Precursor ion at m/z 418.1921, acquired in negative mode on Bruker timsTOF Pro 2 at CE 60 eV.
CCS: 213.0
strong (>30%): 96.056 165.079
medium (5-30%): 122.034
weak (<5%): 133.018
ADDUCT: [M-H]-
NEUTRAL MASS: 419.1991
CANDIDATE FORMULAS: C20H29N5O3S (+0.6 ppm), C12H28ClF2N9O3 (+5.3 ppm), C20H29F4N3S (-5.9 ppm), C17H25N9O4 (-8.5 ppm); 111 CHNOPSFCl formulas within 10 ppm
FORMULA: C20H29N5O3S
PRECURSOR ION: C20H28N5O3S-
SMILES: N(C)(CC(=O)Nc1cc(C)nn1C1CCS(=O)(=O)C1)Cc1ccccc1N(C)C
